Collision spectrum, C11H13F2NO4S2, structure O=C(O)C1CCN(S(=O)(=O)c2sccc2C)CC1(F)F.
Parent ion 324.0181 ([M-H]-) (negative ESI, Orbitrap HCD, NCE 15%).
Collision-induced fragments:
62.9883 (6), 97.0115 (3), 160.9728 (100), 260.0213 (45), 324.0176 (25)
